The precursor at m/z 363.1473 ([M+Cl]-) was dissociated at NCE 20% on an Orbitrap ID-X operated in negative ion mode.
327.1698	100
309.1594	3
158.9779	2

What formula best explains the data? C19H24N2O3. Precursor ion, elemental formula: C19H24ClN2O3-. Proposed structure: CC(CCc1ccccc1)NCC(O)c1ccc(O)c(C(N)=O)c1. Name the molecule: labetalol.
